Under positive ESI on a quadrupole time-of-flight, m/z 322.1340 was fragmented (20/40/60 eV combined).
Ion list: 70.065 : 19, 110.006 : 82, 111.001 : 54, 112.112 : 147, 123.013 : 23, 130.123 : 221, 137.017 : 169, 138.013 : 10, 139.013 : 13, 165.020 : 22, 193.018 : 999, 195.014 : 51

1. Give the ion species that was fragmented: [M+H]+
2. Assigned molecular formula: C14H19N5O2S
3. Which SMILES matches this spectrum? CCC1(O)CCN(C(=O)Nc2c[nH]nc2-c2nccs2)CC1
